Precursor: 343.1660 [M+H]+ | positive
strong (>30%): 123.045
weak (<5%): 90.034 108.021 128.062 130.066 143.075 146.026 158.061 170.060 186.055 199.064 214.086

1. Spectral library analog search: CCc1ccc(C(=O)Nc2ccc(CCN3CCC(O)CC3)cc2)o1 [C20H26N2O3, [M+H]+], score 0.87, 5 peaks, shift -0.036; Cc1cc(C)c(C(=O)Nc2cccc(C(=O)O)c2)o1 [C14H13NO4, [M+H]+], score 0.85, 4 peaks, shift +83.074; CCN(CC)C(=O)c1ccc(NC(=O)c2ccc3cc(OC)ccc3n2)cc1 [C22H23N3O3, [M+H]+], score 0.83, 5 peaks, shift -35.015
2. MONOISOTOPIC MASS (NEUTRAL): 342.1580
3. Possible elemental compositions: C19H22N2O4 (+2.2 ppm), C18H25F2O2P (+7.9 ppm), C16H23F5O2 (-9.1 ppm); 56 CHNOPSFCl formulas within 10 ppm
4. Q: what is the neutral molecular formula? C19H22N2O4
5. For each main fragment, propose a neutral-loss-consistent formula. 158.061 C10H8NO+; 123.045 C7H7O2+
6. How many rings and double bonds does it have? 10
7. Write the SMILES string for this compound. CCc1ccc(C(=O)Nc2cccc(C(=O)N3CCCC(O)C3)c2)o1
8. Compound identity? 5-ethyl-N-[3-(3-hydroxypiperidine-1-carbonyl)phenyl]furan-2-carboxamide
9. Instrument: Bruker timsTOF Pro 2
10. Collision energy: 60 eV
11. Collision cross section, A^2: 186.0
